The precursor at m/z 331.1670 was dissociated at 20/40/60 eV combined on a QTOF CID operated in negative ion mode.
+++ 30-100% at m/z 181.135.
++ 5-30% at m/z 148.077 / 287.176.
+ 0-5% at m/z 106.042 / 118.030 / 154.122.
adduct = [M-H]-
neutral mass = 332.1736
formula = C18H24N2O4
smiles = CC1CCN(CC(=O)N2CCOc3ccccc3C2C(=O)O)CC1
